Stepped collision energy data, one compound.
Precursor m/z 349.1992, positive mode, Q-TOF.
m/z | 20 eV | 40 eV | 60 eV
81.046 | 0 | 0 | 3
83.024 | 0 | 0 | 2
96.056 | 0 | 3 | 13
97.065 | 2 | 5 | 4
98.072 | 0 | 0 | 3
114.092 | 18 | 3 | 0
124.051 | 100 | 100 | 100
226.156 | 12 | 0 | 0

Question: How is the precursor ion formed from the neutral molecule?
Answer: [M+H]+
Question: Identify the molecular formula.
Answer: C16H24N6O3
Question: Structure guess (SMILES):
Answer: CC(C)c1noc(C(NC(=O)Nc2ccnn2C)C2CCOCC2)n1
